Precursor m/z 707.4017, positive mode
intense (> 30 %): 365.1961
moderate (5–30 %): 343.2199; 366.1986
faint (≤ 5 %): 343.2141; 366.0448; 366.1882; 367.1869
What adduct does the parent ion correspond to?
[2M+Na]+
What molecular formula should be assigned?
C19H26N4O2
MS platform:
Bruker timsTOF Pro 2
Energy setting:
20 eV
Collision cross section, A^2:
277.2
